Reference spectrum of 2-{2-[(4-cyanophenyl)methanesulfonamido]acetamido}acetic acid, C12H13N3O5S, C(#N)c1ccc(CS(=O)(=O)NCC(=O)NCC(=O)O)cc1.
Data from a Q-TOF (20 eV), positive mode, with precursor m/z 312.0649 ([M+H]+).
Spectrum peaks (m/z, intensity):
116.050:100 145.077:66 153.073:8 191.081:8 202.100:16 209.038:11
